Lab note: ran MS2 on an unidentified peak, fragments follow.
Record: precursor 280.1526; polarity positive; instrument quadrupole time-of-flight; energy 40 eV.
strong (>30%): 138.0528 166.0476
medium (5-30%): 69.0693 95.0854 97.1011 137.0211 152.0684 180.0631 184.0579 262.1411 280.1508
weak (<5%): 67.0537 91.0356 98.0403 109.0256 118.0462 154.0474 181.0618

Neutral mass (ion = [M+H]+): 280.1526 - 1.0073 = 279.1453 Da.
At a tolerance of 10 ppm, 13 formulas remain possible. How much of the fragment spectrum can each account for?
C9H22N5O3P -2.5 ppm, 97%
C13H20F3NO2 +2.5 ppm, 100%
C11H17N7O2 +3.4 ppm, 97%
C10H21N3O6 +8.2 ppm, 97%
With C13H20F3NO2, the peak at m/z 91.0356 becomes C4H5F2+; with C11H17N7O2 it stays unassigned.
Top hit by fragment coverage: C13H20F3NO2 [+2.5 ppm, RDBE 3]
Candidate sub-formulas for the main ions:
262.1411 C13H19F3NO+, loss of water (H2O)
184.0579 C6H9F3NO2+, loss of C7H12
166.0476 C6H7F3NO+, loss of C7H14O
138.0528 C5H7F3N+, loss of C8H14O2
97.1011 C7H13+, loss of C6H8F3NO2
Substructures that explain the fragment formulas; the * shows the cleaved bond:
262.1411 *C(=O)C1CN(CC2CCCCC2)CC1C(F)(F)F
184.0579 *N1CC(C(=O)O)C(C(F)(F)F)C1
166.0476 *C(=O)C1CN(*)CC1C(F)(F)F
138.0528 *C1CN(*)CC1C(F)(F)F
Pretty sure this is O=C(O)C1CN(CC2CCCCC2)CC1C(F)(F)F - formula checks out as C13H20F3NO2.
